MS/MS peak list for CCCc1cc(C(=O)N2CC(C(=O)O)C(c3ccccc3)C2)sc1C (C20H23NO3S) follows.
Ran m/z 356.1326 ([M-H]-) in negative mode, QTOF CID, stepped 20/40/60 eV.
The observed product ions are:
```text
117.071 : 999;
356.133 : 999;
139.059 : 276;
182.065 : 249;
312.144 : 149;
115.055 : 44
```
Ion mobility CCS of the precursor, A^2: 198.2
